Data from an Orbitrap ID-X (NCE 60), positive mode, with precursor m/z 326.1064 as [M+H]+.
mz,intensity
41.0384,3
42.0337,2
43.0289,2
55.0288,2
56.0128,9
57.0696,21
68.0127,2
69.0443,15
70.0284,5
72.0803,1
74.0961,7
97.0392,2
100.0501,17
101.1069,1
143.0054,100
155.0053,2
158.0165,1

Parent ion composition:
C15H18ClFN3O2+
Note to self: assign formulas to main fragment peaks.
143.0054 C7H5ClF+, 100.0501 C3H6N3O+, 57.0696 C4H9+
Which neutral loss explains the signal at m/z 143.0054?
C8H13N3O2
Notable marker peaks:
57.0696 = butyl cation
Suggest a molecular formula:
C15H17ClFN3O2
Which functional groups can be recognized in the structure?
amide, benzene ring, aryl fluoride, aryl chloride
Elucidated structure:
CCCCNC(=O)Cc1noc(Cc2ccc(F)cc2Cl)n1
